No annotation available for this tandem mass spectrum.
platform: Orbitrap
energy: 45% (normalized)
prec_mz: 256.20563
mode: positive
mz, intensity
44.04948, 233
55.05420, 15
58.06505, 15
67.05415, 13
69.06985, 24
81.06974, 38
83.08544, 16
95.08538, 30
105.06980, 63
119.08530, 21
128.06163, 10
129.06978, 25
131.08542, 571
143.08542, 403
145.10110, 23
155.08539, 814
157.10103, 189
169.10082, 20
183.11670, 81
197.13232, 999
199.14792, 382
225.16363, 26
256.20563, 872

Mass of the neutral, [M+H]+ basis: 256.20563 - 1.0073 = 255.1984 Da
Considering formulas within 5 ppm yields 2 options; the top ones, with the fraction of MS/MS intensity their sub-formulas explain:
C8H23F2N7 +0.2 ppm, 69%
C18H25N -1.4 ppm, 100%
Note: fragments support C18H25N best. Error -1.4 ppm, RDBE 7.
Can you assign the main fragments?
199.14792 C15H19+, loss of C3H7N
197.13232 C15H17+, loss of C3H9N
183.11670 C14H15+, loss of C4H11N
157.10103 C12H13+, loss of C6H13N
155.08539 C12H11+, loss of C6H15N
143.08542 C11H11+, loss of C7H15N
131.08542 C10H11+, loss of C8H15N
105.06980 C8H9+, loss of C10H17N
44.04948 C2H6N+, loss of C16H20
So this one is N,3-Dimethylmorphinan, C18H25N, with SMILES Cc1ccc2c(c1)C13CCCCC1C(C2)N(C)CC3.
What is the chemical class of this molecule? Alkaloids and derivatives / Morphinans
